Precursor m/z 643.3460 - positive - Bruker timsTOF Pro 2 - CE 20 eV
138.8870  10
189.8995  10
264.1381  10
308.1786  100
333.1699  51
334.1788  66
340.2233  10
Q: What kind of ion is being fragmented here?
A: [2M+Na]+
Q: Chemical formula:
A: C18H22N4O
Q: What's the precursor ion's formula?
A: C36H44N8NaO2+
Q: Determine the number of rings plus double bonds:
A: 10
Q: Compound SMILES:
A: Cc1nccc(NC(=O)N2CCCC2c2cccc(C)c2C)n1
